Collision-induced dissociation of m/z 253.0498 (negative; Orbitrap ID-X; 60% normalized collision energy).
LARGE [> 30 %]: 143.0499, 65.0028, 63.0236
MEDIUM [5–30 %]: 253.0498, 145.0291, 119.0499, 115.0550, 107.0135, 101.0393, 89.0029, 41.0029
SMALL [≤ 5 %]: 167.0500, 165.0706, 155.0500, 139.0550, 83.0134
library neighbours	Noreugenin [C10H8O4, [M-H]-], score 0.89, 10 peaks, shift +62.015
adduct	[M-H]-
formula	C15H10O4
class	Flavonoids / Flavones
np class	Shikimates and Phenylpropanoids > Flavonoids > Flavones
smiles	O=c1cc(-c2ccccc2)oc2cc(O)cc(O)c12
name	chrysin
reported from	Scutellaria baicalensis, Scutellaria lateriflora and 72 more
